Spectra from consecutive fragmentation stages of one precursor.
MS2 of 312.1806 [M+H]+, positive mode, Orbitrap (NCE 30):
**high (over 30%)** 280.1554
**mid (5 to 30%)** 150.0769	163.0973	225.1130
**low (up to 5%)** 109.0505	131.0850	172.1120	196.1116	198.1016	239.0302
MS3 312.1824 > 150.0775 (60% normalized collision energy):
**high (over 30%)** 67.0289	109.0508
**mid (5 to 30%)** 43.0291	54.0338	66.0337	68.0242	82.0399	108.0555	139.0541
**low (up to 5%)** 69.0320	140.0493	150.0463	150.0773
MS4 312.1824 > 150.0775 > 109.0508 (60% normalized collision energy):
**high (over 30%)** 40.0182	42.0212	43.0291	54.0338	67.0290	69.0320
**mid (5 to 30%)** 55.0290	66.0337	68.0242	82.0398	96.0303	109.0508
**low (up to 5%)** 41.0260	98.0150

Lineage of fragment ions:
C17H22N5O+ -(C11H14O)-> C6H8N5+ -(C2H3N)-> C4H5N4+
Deduce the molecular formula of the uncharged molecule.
C17H21N5O
Which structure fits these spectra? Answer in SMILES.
CCC(CNc1cc(C)nc2ncnn12)(OC)c1ccccc1
